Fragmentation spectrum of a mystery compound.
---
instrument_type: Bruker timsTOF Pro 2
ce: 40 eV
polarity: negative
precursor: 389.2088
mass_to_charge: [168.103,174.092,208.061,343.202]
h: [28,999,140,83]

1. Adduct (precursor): [M+HCOO]-
2. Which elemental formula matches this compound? C20H28N2O3
3. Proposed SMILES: CC1(C)CCCC1(O)CNC(=O)Cc1cccc(N2CCCC2=O)c1
